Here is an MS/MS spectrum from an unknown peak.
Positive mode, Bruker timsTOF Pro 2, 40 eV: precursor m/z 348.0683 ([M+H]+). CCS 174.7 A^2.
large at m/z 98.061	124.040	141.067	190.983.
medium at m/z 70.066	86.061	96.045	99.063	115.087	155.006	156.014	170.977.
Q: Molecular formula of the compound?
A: C14H16Cl2FN3O2
Q: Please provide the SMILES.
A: CC(NC(=O)N1CCC(C(N)=O)C1)c1cc(F)c(Cl)cc1Cl
Q: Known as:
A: N1-[1-(2,4-dichloro-5-fluorophenyl)ethyl]pyrrolidine-1,3-dicarboxamide
